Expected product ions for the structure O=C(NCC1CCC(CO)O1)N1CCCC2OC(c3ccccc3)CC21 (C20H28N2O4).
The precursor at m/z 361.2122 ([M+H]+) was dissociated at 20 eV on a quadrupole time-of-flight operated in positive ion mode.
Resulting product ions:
mass:100.076; ab:26; ann:C5H10NO+ / mass:124.076; ab:2; ann:C7H10NO+ / mass:132.103; ab:3; ann:C6H14NO2+ / mass:202.124; ab:31; ann:C13H16NO+ / mass:204.139; ab:15; ann:C13H18NO+ / mass:212.108; ab:3; ann:C14H14NO+ / mass:230.118; ab:12; ann:C14H16NO2+ / mass:257.150; ab:18; ann:C12H21N2O4+ / mass:361.213; ab:100; ann:C20H29N2O4+
